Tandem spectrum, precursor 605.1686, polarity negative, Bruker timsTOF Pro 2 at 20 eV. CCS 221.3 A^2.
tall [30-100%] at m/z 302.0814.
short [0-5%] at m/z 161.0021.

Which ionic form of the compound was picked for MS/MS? [2M-H]-
Molecular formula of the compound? C11H17N3O5S
Name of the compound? 1-[(3-amino-5-methyl-1,2-oxazol-4-yl)sulfonyl]-5,5-dimethylpyrrolidine-2-carboxylic acid
SMILES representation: Cc1onc(N)c1S(=O)(=O)N1C(C(=O)O)CCC1(C)C
